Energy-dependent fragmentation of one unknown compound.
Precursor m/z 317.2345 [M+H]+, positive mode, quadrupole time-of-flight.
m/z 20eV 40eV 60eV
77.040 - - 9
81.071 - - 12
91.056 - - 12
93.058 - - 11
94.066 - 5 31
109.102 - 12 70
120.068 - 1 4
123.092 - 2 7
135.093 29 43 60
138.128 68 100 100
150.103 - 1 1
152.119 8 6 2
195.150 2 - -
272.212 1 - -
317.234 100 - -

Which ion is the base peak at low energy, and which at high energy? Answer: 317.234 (C18H29N4O+) and 138.128 (C9H16N+), respectively.
Which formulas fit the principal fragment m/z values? 138.128 C9H16N+; 135.093 C8H11N2+; 109.102 C8H13+; 94.066 C6H8N+; 93.058 C6H7N+; 91.056 C7H7+; 81.071 C6H9+. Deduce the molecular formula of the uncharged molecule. C18H28N4O. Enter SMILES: O=C(NCc1cc(C2CC2)nn1C)C1NCCC2CCCCC21.
